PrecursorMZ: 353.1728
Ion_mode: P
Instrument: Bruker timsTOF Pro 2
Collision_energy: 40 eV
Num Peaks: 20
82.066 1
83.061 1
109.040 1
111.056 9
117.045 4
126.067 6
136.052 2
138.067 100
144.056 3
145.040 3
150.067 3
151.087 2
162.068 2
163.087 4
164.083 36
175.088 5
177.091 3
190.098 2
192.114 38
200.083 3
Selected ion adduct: [M+H]+
Exact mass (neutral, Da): 352.1648
Identify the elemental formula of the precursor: C18H21N6O2+
Dominant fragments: 192.114 C10H14N3O+; 175.088 C10H11N2O+; 164.083 C8H10N3O+; 163.087 C9H11N2O+; 138.067 C6H8N3O+; 126.067 C5H8N3O+; 117.045 C7H5N2+; 111.056 C5H7N2O+
Peak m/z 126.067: C5H8N3O+
Q: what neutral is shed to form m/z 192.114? C8H7N3O
Composition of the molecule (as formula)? C18H20N6O2
How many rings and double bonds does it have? 12
Functional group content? amide; aniline nitrogen; nitrile; pyridine; piperidine
Structure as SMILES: Cc1nc(C(=O)NC2CCN(c3nccn(C)c3=O)CC2)ccc1C#N
